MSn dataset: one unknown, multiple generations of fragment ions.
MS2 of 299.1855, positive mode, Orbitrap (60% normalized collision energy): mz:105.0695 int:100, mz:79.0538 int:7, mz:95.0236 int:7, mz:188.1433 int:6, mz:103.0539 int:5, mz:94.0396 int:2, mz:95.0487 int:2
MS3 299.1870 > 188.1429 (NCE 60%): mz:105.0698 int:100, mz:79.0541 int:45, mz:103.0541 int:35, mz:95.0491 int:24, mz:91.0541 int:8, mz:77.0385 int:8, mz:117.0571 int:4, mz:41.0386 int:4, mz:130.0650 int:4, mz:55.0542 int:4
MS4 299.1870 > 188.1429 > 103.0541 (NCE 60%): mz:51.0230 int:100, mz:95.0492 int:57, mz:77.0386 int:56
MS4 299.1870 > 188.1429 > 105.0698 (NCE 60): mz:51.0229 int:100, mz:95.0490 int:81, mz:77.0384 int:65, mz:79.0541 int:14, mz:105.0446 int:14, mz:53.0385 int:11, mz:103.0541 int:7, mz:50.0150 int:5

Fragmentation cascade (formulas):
C17H23N4O+ -(C4H5N3O)-> C13H18N+ -(C5H11N)-> C8H7+
C17H23N4O+ -(C4H5N3O)-> C13H18N+ -(C5H9N)-> C8H9+
Adduct: [M+H]+
Formula: C17H22N4O
Smiles: O=C(NC1CCN(CCc2ccccc2)CC1)c1ccn[nH]1
